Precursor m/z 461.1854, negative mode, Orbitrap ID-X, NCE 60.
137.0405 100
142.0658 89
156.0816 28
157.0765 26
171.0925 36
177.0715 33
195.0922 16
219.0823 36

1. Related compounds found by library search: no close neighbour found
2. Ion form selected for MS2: [M-H]-
3. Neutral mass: 462.1930
4. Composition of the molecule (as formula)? C25H26F4N2O2
5. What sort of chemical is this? Aminoquinolines and derivatives
6. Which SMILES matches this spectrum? Cc1ccc2c(NCC(O)(CC(C)(C)c3cc(F)cc4c3OCC4)C(F)(F)F)cccc2n1
7. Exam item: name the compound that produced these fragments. Mapracorat
